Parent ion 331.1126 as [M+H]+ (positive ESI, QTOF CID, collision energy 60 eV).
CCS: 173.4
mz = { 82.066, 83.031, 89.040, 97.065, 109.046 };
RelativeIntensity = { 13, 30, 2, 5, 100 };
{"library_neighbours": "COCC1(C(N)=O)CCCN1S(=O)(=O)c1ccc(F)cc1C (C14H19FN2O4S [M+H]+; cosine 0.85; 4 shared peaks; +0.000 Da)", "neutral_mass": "330.1050", "formula": "C14H19FN2O4S", "fragments": "109.046 C7H6F+, 97.065 C6H9O+, 82.066 C5H8N+", "diagnostic_ions": "109.046 = fluorobenzyl", "smiles": "Cc1ccc(F)cc1S(=O)(=O)NCC1(C(N)=O)CCOCC1"}
